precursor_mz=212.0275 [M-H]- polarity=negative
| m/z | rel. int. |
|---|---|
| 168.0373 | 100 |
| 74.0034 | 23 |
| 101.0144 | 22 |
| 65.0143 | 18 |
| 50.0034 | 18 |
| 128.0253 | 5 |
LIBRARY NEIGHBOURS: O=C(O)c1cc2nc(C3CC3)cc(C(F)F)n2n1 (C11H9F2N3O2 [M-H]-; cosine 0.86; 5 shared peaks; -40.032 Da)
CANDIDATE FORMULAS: C8H5F2N3O2 (-1.0 ppm), C13H8ClN (+1.2 ppm), C10H9ClFNO (-4.2 ppm), C5H12ClN3O2S (+4.2 ppm); 6 CHNOPSFCl formulas within 5 ppm
FORMULA: C8H5F2N3O2
PRECURSOR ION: C8H4F2N3O2-
NAME: 5-(DIFLUOROMETHYL)PYRAZOLO[1,5-A]PYRIMIDINE-2-CARBOXYLIC ACID
SMILES: O=C(O)c1cc2nc(C(F)F)ccn2n1
INSTRUMENT: Orbitrap ID-X, MSn scans merged into one pseudo-MS2
COLLISION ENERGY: merged NCE 15/20/40/60
